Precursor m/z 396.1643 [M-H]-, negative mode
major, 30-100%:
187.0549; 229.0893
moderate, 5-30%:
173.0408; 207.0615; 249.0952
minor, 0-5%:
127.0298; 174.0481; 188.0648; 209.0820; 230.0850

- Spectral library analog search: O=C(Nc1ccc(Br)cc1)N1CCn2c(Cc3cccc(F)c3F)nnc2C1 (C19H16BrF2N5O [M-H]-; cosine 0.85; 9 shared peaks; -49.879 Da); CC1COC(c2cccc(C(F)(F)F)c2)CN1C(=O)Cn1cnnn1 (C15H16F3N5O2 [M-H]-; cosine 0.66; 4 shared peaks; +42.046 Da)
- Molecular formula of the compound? C21H21F2N5O
- Which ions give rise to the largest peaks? 249.0952 C12H11F2N4-; 229.0893 C12H10FN4-
- Propose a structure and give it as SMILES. O=C(NCCc1ccccc1)N1CCn2c(Cc3cccc(F)c3F)nnc2C1
- MS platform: Bruker timsTOF Pro 2
- Collision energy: 40 eV
- Collision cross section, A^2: 194.2
